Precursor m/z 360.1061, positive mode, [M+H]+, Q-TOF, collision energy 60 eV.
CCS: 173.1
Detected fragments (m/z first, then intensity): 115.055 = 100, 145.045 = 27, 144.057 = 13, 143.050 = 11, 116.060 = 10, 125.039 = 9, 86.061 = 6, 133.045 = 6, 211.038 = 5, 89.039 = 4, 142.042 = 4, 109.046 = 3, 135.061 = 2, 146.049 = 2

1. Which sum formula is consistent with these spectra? C16H16F3NO5
2. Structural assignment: O=C(O)C1COCCN1C(=O)C1CC1c1ccccc1OC(F)(F)F
